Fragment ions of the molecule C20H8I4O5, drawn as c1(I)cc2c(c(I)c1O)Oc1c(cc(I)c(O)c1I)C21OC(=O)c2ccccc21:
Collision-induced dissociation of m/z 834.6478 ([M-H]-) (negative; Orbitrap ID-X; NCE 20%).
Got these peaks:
mz,intensity,formula
126.905,812,I-
536.848,999,C19H7I2O3-
662.744,484,C19H6I3O3-
834.648,489,C20H7I4O5-
